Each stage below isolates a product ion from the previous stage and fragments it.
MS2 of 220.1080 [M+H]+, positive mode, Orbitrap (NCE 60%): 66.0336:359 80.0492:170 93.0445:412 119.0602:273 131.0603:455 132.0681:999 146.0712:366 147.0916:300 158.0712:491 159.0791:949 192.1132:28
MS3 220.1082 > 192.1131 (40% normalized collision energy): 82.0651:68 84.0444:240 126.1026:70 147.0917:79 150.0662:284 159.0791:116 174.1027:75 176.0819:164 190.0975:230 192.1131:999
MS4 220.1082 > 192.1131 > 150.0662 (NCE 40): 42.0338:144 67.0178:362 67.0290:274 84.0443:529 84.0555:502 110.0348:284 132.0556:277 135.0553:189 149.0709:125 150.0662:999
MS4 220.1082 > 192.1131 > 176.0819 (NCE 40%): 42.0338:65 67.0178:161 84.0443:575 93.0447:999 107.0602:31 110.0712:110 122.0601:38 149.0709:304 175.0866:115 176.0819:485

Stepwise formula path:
C11H14N3O2+ -(CO)-> C10H14N3O+ -(C3H6)-> C7H8N3O+
C11H14N3O2+ -(CO)-> C10H14N3O+ -(CH4)-> C9H10N3O+
Question: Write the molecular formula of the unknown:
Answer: C11H13N3O2
Question: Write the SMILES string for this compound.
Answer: OC(=O)c1cc(C)n2ncc(C(C)C)c2n1
